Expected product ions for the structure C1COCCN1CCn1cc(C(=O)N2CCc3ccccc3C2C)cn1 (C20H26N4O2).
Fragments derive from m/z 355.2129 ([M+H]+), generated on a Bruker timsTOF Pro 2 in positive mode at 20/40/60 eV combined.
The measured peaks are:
Dominant (30-100%) at m/z 114.092 [C6H12NO+] / 355.215 [C20H27N4O2+].
Intermediate (5-30%) at m/z 70.066 [C4H8N+] / 84.081 [C5H10N+].
